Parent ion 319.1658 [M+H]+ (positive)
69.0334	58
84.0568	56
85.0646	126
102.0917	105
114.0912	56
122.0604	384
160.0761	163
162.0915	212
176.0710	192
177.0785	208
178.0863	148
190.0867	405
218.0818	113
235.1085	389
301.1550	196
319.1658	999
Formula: C17H22N2O4
Fragments: 235.1085 C12H15N2O3+; 190.0867 C11H12NO2+; 177.0785 C10H11NO2+; 162.0915 C10H12NO+; 122.0604 C7H8NO+
Smiles: O=C(COc1ccc(N2CCCC2=O)cc1)NCC1CCCO1
Instrument: Bruker timsTOF Pro 2
Collision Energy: stepped 20/40/60 eV
Ccs: 172.3
